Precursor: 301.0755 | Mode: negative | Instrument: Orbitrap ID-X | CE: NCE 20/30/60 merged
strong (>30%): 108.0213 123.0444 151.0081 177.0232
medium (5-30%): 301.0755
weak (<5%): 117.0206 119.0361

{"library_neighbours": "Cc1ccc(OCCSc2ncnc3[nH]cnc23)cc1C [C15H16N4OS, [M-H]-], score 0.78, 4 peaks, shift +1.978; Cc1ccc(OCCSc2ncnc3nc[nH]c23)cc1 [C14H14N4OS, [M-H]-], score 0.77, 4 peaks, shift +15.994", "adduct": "[M-H]-", "formula": "C14H14N4O2S", "fragments": "177.0232 C7H5N4S-; 151.0081 C5H3N4S-; 123.0444 C7H7O2-; 119.0361 C5H3N4-", "class": "Organoheterocyclic compounds > Imidazopyrimidines", "smiles": "COc1ccc(OCCSc2ncnc3nc[nH]c23)cc1"}
